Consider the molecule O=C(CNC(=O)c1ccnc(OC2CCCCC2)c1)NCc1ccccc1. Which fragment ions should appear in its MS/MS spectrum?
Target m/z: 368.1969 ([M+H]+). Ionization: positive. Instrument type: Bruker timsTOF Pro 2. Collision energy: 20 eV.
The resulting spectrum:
286.120 (999, C15H16N3O3+), 269.094 (39), 179.046 (156, C8H7N2O3+), 151.051 (56, C7H7N2O2+), 108.081 (327, C7H10N+), 91.055 (283, C7H7+)
Collision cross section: 206.0
